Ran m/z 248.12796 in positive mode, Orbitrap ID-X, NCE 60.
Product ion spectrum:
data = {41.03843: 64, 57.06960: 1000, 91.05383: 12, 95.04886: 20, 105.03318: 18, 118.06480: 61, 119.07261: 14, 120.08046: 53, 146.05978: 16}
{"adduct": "[M+H]+", "formula": "C14H17NO3", "precursor_ion": "C14H18NO3+", "fragments": "120.08046 C8H10N+, 118.06480 C8H8N+, 57.06960 C4H9+, 41.03843 C3H5+", "groups": "carboxylic acid; amide; benzene ring", "smiles": "C1Cc2cc(C(=O)O)ccc2N1C(=O)C(C)(C)C"}
